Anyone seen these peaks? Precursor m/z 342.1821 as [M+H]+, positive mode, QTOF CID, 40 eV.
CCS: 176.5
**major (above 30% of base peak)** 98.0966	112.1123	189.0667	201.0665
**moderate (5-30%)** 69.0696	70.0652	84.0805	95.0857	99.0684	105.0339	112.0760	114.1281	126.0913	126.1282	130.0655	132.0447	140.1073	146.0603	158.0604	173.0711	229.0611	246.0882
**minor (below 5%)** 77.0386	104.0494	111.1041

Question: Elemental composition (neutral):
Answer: C19H23N3O3
Question: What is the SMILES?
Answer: CC1CCCC(C)N1C(=O)COc1cccc(Oc2ncccn2)c1
